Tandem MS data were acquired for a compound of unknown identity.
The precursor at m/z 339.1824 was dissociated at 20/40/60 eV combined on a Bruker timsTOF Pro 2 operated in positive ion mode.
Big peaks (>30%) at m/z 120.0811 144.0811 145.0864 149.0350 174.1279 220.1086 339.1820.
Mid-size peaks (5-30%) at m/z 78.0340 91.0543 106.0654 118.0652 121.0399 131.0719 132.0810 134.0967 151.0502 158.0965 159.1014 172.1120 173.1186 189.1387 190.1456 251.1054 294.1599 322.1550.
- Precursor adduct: [M+H]+
- What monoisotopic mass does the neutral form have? 338.1743
- The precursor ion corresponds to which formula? C19H23N4O2+
- Which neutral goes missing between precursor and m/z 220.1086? C8H9N
- What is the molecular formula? C19H22N4O2
- Annotated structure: CCC1CN(C)c2ccccc2CN1C(=O)c1ccc(C(N)=O)nc1
